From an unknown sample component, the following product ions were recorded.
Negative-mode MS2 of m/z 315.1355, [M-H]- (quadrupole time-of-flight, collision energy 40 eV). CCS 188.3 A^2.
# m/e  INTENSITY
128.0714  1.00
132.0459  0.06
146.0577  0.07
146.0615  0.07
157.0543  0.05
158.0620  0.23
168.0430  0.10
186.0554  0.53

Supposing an [M-H]- ion, M works out to 315.1355 + 1.0073 = 316.1428 Da.
Tolerance 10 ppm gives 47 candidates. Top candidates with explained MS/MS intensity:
C17H20N2O4 +1.5 ppm, 100%
C11H21N6O3P +4.7 ppm, 100%
C15H17FN6O -6.4 ppm, 97%
C10H17FN8O3 +6.4 ppm, 100%
Candidate C17H20N2O4 preferred (+1.5 ppm, RDBE 9); candidates such as C11H21N6O3P achieve the same coverage only with more heteroatom kinds.
Product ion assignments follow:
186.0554 C11H8NO2-, loss of C6H11NO2
158.0620 C10H8NO-, loss of C7H11NO3
157.0543 C10H7NO-, loss of C7H12NO3
146.0615 C9H8NO-, loss of C8H11NO3
132.0459 C8H6NO-, loss of C9H13NO3
128.0714 C6H10NO2-, loss of C11H9NO2
Best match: 1-[2-(2-oxo-1,2,3,4-tetrahydroquinolin-1-yl)acetyl]piperidine-2-carboxylic acid (C17H20N2O4), SMILES O=C(O)C1CCCCN1C(=O)CN1C(=O)CCc2ccccc21
